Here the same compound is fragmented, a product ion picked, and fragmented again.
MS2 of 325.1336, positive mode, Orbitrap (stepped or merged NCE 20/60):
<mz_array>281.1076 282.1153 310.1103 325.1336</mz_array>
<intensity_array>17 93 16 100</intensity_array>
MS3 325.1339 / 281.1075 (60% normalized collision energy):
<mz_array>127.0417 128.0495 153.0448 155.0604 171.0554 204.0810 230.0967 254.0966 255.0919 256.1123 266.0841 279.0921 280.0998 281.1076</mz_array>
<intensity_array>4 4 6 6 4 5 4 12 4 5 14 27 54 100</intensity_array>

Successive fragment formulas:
C22H17N2O+, minus C2H4O gives C20H13N2+
{"adduct": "[M+H]+", "formula": "C22H16N2O", "smiles": "COc1ccc2[nH]c3c(-c4cccc5ccccc45)nccc3c2c1"}
